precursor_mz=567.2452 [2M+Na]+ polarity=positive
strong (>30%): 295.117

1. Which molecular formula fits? C14H16N4O2
2. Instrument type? Bruker timsTOF Pro 2
3. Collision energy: 40 eV
4. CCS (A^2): 227.7
